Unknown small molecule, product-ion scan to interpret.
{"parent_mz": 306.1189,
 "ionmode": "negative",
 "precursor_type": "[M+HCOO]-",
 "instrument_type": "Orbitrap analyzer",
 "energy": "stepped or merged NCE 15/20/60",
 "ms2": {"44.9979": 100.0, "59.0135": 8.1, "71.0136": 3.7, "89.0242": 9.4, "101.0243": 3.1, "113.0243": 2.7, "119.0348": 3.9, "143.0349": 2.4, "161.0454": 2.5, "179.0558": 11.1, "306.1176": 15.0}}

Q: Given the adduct [M+HCOO]-, what is the neutral mass? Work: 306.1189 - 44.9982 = 261.1207 Da.
6 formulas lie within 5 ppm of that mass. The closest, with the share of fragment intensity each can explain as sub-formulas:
C11H19NO6 -2.1 ppm, 100%
C10H14F3N5 +2.2 ppm, 85%
C7H15F4N5O -2.2 ppm, 94%
C12H20FNO2S +3.1 ppm, 91%
The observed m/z 119.0348 matches C4H7O4-, which is contained in C11H19NO6 and absent from C7H15F4N5O.
Record: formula C11H19NO6; mass accuracy -2.1 ppm; RDBE 3; chosen by fragment support.
Product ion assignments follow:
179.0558 C6H11O6-, loss of C6H9NO2
119.0348 C4H7O4-, loss of C8H13NO4
101.0243 C4H5O3-, loss of C8H15NO5
89.0242 C3H5O3-, loss of C9H15NO5
71.0136 C3H3O2-, loss of C9H17NO6
59.0135 C2H3O2-, loss of C10H17NO6; acetate or sugar cross-ring ion
44.9979 CHO2-, loss of C11H19NO6
Fragment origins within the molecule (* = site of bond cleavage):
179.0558 *OC1OC(CO)C(O)C(O)C1O
119.0348 *OC(CO)C(O)C(*)O
101.0243 *C(O)C(O)C(*)CO
71.0136 *C(O)C(*)CO
Match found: C11H19NO6 / CC(C#N)C(C)OC1OC(CO)C(O)C(O)C1O
What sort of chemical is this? Carbohydrates and carbohydrate conjugates
